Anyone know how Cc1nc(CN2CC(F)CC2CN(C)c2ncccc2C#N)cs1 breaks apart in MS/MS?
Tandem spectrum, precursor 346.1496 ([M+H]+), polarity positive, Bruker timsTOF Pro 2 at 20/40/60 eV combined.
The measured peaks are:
strong (>30%): 213.086 [C10H14FN2S+] 112.022 [C5H6NS+] 346.150 [C17H21FN5S+]
medium (5-30%): 70.996 198.103 [C12H12N3+]
weak (<5%): 326.144 [C17H20N5S+] 204.094 [C11H11FN3+] 193.080 [C10H13N2S+] 146.072 [C8H8N3+] 183.080 [C11H9N3+] 182.073 [C8H12N3S+]
